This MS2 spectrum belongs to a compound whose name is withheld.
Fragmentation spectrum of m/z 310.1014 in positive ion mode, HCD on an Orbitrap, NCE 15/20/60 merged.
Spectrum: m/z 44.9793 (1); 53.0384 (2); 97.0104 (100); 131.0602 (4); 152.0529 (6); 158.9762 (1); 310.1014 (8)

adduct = [M+H]+
formula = C17H15N3OS
smiles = O=C(c1cnc2ccccc2n1)N(Cc1ccsc1)C1CC1
